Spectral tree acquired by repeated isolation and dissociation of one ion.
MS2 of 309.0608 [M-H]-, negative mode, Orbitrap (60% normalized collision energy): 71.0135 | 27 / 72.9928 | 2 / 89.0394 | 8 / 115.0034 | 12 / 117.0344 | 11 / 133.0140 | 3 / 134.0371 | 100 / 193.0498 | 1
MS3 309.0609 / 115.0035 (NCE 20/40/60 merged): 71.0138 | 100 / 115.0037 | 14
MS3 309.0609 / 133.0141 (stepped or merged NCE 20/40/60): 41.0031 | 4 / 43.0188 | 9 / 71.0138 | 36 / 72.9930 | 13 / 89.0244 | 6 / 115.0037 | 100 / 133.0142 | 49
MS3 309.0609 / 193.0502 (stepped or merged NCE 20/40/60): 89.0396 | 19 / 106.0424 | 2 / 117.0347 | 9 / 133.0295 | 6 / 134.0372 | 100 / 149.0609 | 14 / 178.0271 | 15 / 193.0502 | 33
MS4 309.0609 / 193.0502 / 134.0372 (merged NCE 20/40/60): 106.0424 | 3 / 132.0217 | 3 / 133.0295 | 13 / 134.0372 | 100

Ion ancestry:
C14H13O8-, minus C10H10O4 gives C4H3O4-
C14H13O8-, minus C10H8O3 gives C4H5O5-
C14H13O8-, minus C4H4O4 gives C10H9O4-, minus C2H3O2 gives C8H6O2-
What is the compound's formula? C14H14O8
Superclass/class: Hydroxycinnamic acids and derivatives
Biosynthetic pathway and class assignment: Shikimates and Phenylpropanoids; Phenylpropanoids (C6-C3)
Give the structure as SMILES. O=C(O)CC(OC(=O)C=Cc1ccc(O)c(OC)c1)C(=O)O
Identify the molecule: feruloyl malate
Source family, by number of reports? Fabaceae
